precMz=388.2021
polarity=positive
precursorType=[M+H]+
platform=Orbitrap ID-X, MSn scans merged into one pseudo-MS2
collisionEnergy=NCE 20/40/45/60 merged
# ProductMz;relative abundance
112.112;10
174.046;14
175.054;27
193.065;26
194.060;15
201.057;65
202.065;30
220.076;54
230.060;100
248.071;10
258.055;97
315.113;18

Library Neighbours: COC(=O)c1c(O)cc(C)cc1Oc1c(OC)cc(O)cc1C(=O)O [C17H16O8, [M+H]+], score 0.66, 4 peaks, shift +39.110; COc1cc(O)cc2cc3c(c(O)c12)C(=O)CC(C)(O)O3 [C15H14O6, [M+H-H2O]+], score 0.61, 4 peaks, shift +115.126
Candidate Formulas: C24H25N3O2 (+0.4 ppm), C16H26F5N3O2 (+0.8 ppm), C16H35ClFN3S2 (+0.8 ppm), C11H24F3N9O3 (-1.5 ppm), C13H28ClF2N7O2 (-3.3 ppm); 39 CHNOPSFCl formulas within 5 ppm
Formula: C24H25N3O2
Smiles: N(CC)(CC)CCCNC(=O)c1cnc2c3c(cccc13)-c1ccccc1C2=O
